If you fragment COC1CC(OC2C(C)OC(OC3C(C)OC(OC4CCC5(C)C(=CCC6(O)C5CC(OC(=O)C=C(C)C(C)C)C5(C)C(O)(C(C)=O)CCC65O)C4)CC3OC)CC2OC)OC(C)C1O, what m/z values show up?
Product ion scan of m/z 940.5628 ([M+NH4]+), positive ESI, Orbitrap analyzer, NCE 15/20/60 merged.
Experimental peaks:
67.0543=9 [C5H7+] | 69.0334=20 [C4H5O+] | 79.0543=4 [C6H7+] | 95.0490=19 [C6H7O+] | 97.0644=100 [C6H9O+] | 113.0595=14 [C6H9O2+] | 145.0855=34 [C7H13O3+] | 161.0805=4 [C7H13O4+] | 162.1121=5 | 207.1016=5 [C12H15O3+] | 239.1271=7 [C13H19O4+] | 257.1383=16 [C13H21O5+] | 289.1648=4 [C14H25O6+] | 306.1908=7 | 309.1843=9 | 327.1952=17 | 345.2060=20 | 363.2167=4 | 450.2691=6 | 455.2791=7 [C28H39O5+]
